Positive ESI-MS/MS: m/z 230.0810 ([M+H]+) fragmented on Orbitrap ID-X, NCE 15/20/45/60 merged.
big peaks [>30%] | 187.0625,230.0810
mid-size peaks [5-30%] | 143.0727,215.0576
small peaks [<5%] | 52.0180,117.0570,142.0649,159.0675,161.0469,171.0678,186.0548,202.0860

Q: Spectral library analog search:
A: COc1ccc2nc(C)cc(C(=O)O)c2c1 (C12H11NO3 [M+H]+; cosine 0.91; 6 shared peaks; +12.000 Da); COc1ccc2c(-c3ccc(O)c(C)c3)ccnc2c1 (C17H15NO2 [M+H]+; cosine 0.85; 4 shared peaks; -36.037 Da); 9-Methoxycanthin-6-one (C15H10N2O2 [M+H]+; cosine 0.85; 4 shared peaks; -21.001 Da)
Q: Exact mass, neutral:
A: 229.0739
Q: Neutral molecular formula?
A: C13H11NO3
Q: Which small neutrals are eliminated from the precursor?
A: CH3 (a methyl radical) to 215.0576
Q: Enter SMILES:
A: COc1ccc(-c2cncc(C(=O)O)c2)cc1
